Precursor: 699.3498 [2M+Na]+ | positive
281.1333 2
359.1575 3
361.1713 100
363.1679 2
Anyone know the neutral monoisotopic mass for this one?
338.1817
What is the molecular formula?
C15H25F3N2O3
Calc. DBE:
3
MS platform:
Bruker timsTOF Pro 2
CE:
40 eV
CCS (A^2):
260.9
